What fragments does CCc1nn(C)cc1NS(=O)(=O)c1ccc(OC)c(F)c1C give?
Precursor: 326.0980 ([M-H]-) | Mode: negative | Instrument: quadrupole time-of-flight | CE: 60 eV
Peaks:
{"masses": [104.0268,119.0498,124.0330,128.9833,139.0561,140.0290,150.0362,166.0684],
 "heights": [7.1,5.6,36.2,4.9,4.3,8.5,100.0,33.2]}
